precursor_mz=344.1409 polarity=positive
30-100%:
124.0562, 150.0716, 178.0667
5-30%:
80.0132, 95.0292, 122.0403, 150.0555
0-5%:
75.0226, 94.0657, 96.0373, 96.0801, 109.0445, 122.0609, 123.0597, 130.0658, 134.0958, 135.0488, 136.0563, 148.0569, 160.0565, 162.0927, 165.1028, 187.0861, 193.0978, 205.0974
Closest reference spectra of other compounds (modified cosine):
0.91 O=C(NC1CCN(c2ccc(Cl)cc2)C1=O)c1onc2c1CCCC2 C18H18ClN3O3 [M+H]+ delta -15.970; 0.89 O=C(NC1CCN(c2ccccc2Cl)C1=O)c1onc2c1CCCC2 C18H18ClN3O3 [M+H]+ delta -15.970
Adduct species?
[M+H]+
Write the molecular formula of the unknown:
C18H18FN3O3
MS2 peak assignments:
178.0667 C10H9FNO+; 150.0716 C9H9FN+; 124.0562 C7H7FN+
Neutral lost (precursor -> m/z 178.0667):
C8H10N2O2
Inferred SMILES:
O=C(NC1CCN(c2ccc(F)cc2)C1=O)c1onc2c1CCCC2
Which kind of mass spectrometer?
Bruker timsTOF Pro 2
CE:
40 eV
Collision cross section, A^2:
184.8
